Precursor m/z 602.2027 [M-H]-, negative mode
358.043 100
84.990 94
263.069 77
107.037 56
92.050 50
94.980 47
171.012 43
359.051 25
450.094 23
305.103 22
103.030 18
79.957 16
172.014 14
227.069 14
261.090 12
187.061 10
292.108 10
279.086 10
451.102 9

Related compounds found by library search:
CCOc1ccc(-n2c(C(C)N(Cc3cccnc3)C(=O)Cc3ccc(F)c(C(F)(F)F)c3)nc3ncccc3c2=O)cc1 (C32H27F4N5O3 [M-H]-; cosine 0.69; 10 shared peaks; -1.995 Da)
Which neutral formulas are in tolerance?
C31H35F2NO7S (-0.4 ppm), C32H28F3N5O4 (+1.1 ppm), C22H34F4N5O8P (+3.1 ppm), C21H30F5N7O8 (+3.9 ppm); 328 CHNOPSFCl formulas within 5 ppm
Which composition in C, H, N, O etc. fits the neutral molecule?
C32H28F3N5O4
Annotated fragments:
305.103 C17H13N4O2-, 92.050 C6H6N-, 84.990 CF3O-
Which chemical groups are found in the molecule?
amide; benzene ring; pyridine; pyrimidine; trifluoromethyl
2D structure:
n1cccc(CN(C(=O)Cc2ccc(OC(F)(F)F)cc2)C(C)c2nc3ncccc3c(=O)n2-c2ccc(OCC)cc2)c1
Instrument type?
Orbitrap ID-X
Energy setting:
NCE 60
